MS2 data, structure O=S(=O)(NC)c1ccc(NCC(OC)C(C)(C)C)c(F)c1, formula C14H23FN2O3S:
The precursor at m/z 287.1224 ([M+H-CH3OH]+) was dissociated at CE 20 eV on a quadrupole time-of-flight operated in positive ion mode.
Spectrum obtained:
TALL (>30%): 200.0177 231.0597
MEDIUM (5-30%): 136.0555 217.0447 232.0568 287.1225
SHORT (<5%): 152.0488 152.0520 217.0383 232.0680 233.0602 234.0582
CCS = 171.2
